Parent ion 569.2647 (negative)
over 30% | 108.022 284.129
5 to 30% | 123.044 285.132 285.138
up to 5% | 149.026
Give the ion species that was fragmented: [2M-H]-. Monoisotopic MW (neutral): 285.1365. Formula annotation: C17H19NO3. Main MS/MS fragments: 284.129 C17H18NO3-; 123.044 C7H7O2-; 108.022 C6H4O2-. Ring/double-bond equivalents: 9. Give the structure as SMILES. O=C(COc1ccc(O)cc1)NCCCc1ccccc1. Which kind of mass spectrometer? Bruker timsTOF Pro 2. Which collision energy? 20/40/60 eV combined. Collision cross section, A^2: 236.7.
